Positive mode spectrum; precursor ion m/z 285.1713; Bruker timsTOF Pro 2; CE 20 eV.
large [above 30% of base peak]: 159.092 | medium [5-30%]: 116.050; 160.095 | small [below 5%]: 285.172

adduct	[M+H]+
formula	C16H20N4O
fragments	159.092 C10H11N2+; 116.050 C8H6N+
rdbe	9
groups	tertiary amine, nitrile, benzene ring
smiles	CN(Cc1cccc(C#N)c1)Cc1nnc(C(C)(C)C)o1
name	3-({[(5-tert-butyl-1,3,4-oxadiazol-2-yl)methyl](methyl)amino}methyl)benzonitrile
